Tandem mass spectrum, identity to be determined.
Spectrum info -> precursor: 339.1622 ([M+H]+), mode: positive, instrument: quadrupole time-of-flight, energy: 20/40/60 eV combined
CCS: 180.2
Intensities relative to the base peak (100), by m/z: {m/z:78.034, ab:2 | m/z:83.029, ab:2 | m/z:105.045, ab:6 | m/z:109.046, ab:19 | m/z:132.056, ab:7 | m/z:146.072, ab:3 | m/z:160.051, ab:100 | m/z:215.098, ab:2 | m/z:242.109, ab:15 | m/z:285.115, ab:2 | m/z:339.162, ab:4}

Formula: C19H19FN4O
Smiles: Cc1ccn2ncc(C(=O)N(Cc3ccc(F)cc3)CC3CC3)c2n1
